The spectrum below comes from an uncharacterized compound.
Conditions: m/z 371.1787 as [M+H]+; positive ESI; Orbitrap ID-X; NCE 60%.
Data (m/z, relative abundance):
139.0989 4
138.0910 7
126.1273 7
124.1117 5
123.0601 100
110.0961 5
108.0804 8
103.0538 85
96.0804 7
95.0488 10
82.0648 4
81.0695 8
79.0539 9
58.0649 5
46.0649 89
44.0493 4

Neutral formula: C18H27FN2O3S. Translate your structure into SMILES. CN(C)C1CCC2C(C1)OCCN2S(=O)(=O)CCc1ccc(F)cc1. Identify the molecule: 4-[2-(4-fluorophenyl)ethanesulfonyl]-N,N-dimethyl-octahydro-2H-1,4-benzoxazin-7-amine.
